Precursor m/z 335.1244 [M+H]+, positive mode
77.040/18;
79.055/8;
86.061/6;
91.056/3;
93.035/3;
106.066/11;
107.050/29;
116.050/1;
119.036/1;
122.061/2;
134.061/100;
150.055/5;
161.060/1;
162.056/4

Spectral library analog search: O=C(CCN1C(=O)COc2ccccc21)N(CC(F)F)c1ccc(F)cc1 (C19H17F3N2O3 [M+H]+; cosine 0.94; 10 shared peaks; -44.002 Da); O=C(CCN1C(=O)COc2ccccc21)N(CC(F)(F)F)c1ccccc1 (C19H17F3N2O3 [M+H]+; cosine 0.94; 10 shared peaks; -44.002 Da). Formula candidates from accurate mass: C16H18N2O6 (+1.9 ppm), C18H23O2PS (+4.4 ppm), C9H19ClN10S (-9.6 ppm); 77 CHNOPSFCl formulas within 10 ppm. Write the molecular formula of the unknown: C16H18N2O6. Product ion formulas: 134.061 C8H8NO+, 107.050 C7H7O+, 77.040 C6H5+. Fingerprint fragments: 77.040 = phenyl. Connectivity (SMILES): O=C(O)C1COCCN1C(=O)CCN1C(=O)COc2ccccc21. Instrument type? Bruker timsTOF Pro 2. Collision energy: 60 eV. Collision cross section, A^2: 175.4.
